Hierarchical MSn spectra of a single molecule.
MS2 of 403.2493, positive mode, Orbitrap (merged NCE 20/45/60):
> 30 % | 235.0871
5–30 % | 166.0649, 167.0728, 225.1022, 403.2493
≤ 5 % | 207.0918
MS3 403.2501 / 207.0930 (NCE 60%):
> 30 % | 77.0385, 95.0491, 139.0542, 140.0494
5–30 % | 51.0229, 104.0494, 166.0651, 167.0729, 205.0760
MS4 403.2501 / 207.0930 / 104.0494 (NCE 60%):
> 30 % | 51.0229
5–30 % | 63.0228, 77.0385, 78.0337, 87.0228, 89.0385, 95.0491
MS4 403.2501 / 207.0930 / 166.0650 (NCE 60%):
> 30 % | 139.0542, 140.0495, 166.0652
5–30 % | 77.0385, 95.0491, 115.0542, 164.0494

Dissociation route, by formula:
C25H31N4O+, minus C11H20N2O gives C14H11N2+, minus C7H5N gives C7H6N+
C25H31N4O+, minus C11H20N2O gives C14H11N2+, minus C2H3N gives C12H8N+
ADDUCT	[M+H]+
FORMULA	C25H30N4O
SMILES	c12ccc(C(=O)N3CCCC(C4CCCNC4)C3)cc1nc(C)n2-c1ccccc1
